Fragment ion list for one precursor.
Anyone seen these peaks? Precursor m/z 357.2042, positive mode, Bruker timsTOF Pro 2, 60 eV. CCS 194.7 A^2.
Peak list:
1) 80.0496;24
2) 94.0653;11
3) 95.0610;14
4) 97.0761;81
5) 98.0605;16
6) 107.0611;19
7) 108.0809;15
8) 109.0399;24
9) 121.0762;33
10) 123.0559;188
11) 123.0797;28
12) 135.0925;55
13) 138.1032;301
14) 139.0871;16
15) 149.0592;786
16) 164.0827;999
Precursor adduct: [M+H]+
Neutral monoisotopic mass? 356.1961
What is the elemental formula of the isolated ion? C18H25N6O2+
Which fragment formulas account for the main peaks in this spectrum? 164.0827 C8H10N3O+, 138.1032 C7H12N3+, 135.0925 C8H11N2+, 123.0559 C6H7N2O+, 97.0761 C5H9N2+
Any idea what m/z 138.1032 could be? C7H12N3+
What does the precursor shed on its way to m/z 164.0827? C10H15N3O
Neutral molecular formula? C18H24N6O2
In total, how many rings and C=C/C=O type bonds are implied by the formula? 10
Identify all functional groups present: amide, lactam, pyrazole, pyrimidine
Deduced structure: CCc1cc(NC(=O)C2CC(=O)N(C)C2c2cnn(C)c2C)nc(C)n1
